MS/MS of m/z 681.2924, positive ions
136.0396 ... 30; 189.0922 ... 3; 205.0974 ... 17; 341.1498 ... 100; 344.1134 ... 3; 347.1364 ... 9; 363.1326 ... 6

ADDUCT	[2M+H]+
FORMULA	C19H20N2O4
FRAGMENTS	341.1498 C19H21N2O4+; 205.0974 C11H13N2O2+; 136.0396 C7H6NO2+
SMILES	Cn1cc(C(=O)N2CCCC2c2cccc3c2OCCO3)ccc1=O
INSTRUMENT	Bruker timsTOF Pro 2
COLLISION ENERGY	40 eV
CCS	256.6
